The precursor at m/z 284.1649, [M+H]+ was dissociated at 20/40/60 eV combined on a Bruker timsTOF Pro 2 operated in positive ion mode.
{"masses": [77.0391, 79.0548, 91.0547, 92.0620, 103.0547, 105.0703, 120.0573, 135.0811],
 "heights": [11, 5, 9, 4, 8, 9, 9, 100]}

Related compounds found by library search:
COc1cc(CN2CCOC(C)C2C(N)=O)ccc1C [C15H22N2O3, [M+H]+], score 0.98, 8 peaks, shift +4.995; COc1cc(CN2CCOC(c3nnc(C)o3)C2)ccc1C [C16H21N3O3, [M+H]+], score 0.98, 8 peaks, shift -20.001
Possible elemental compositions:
C9H23FN5O2P (+1.0 ppm), C18H21NO2 (+1.4 ppm), C11H18FN7O (+6.8 ppm); 18 CHNOPSFCl formulas within 10 ppm
Molecular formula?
C18H21NO2
What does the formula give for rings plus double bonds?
9
Identify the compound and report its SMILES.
COc1cc(CNC2COc3ccccc3C2)ccc1C
